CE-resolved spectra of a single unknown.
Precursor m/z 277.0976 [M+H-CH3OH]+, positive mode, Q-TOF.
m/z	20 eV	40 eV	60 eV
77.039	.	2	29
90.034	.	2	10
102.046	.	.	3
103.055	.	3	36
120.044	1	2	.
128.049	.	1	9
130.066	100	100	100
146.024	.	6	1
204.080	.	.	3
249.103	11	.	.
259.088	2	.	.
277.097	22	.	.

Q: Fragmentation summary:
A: 249.103 C16H13N2O+, 130.066 C9H8N+, 90.034 C6H4N+, 77.039 C6H5+
Q: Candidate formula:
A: C18H16N2O3
Q: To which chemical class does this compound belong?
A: Benzenoids > Benzene and substituted derivatives
Q: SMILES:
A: COC(=O)c1ccccc1NC(=O)Cc1c[nH]c2ccccc12
